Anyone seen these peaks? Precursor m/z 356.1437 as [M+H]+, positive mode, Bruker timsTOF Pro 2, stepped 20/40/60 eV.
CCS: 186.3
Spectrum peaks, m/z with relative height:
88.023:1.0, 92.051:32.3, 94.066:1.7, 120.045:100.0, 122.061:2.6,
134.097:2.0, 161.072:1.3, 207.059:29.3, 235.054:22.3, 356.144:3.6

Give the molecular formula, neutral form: C19H21N3O2S. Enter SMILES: Cc1ccc(C(=O)N2CSCC2C(=O)Nc2ccc(C)c(C)c2)cn1.
